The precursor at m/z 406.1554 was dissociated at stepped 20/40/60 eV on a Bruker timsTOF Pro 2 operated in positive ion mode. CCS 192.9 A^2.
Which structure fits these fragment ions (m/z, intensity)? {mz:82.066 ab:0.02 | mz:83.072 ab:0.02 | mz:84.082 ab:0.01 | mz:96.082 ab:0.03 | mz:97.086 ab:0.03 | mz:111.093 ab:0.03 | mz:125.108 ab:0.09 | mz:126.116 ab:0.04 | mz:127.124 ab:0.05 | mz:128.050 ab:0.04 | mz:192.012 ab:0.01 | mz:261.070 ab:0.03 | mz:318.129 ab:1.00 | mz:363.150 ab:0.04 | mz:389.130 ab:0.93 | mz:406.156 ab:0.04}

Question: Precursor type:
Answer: [M+H]+
Question: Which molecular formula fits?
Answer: C18H23N5O4S
Question: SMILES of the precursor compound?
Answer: c12ccncc1cccc2S(=O)(=O)N1CCCN(C(C)C(=O)NC(N)=O)CC1
Question: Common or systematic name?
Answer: {2-[4-(isoquinoline-5-sulfonyl)-1,4-diazepan-1-yl]propanoyl}urea
